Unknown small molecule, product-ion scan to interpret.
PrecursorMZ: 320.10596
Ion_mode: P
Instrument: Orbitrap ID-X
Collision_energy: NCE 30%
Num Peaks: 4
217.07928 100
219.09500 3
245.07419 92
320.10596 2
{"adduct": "[M+H]+", "formula": "C15H17N3O3S", "groups": "carboxylic acid, amide, nitrile, thioether, pyridine", "smiles": "N#Cc1cc2c(nc1SCC(=O)NCC(=O)O)CCCCC2"}
